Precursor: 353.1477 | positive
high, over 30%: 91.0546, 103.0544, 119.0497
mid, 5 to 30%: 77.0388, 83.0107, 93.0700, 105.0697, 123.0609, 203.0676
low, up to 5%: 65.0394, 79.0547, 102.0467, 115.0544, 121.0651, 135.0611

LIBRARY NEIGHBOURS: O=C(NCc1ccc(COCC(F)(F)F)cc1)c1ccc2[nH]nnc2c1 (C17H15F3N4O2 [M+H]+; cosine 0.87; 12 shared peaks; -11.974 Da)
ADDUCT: [M+H]+
CANDIDATE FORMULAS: C13H25N2O7P (+1.4 ppm), C18H19F3N2O2 (+1.6 ppm), C16H16N8O2 (+2.3 ppm), C17H30Cl2OS (+2.8 ppm), C16H27F2O2PS (-9.4 ppm); 79 CHNOPSFCl formulas within 10 ppm
FORMULA: C18H19F3N2O2
DIAGNOSTIC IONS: 91.0546 = benzyl/tropylium; 77.0388 = phenyl
SMILES: O=C(NCc1ccccc1)NCc1ccc(COCC(F)(F)F)cc1
INSTRUMENT: Bruker timsTOF Pro 2
COLLISION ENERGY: 60 eV
CCS: 181.5
